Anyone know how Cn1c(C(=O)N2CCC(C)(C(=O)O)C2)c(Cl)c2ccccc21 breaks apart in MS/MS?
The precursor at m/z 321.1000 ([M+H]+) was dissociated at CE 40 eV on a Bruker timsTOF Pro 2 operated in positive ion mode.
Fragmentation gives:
| m/z | rel. int. |
|---|---|
| 84.0813 | 3 |
| 123.0003 | 30 |
| 164.0268 | 38 |
| 192.0215 | 100 |
